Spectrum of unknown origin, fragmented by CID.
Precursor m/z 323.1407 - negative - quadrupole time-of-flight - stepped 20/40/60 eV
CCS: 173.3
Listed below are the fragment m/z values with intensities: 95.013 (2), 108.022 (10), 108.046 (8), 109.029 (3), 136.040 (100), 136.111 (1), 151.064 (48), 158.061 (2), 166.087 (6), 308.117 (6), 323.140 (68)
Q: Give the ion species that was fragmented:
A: [M-H]-
Q: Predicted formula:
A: C19H20N2O3
Q: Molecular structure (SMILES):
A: COc1ccc(N(C)C(=O)c2c(C)[nH]c3ccccc23)cc1OC
